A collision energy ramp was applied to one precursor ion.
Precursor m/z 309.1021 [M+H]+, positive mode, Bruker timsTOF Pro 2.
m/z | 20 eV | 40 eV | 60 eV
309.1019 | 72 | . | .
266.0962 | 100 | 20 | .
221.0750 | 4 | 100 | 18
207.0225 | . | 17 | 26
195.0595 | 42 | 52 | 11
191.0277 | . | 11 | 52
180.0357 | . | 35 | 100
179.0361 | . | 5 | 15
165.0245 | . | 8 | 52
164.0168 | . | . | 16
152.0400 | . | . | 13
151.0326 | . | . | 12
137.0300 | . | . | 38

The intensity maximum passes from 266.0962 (C12H16N3O2S+) at low energy to 180.0357 (C8H8N2OS+) at high energy.
Q: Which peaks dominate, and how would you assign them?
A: 266.0962 C12H16N3O2S+, 221.0750 C11H13N2OS+, 207.0225 C9H7N2O2S+, 195.0595 C9H11N2OS+, 191.0277 C9H7N2OS+, 180.0357 C8H8N2OS+, 164.0168 C8H6NOS+, 152.0400 C7H8N2S+
Q: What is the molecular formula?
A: C13H16N4O3S
Q: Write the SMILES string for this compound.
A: n1c(C)sc2cc(NC(=O)C(C)NC(N)=O)c(OC)cc12
